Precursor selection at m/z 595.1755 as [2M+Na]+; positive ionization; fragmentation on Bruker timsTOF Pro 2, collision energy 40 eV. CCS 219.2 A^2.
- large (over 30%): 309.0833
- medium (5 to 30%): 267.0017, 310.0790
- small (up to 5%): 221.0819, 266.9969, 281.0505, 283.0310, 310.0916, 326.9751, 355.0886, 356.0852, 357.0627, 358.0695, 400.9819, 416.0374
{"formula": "C13H13F3N2O2"}
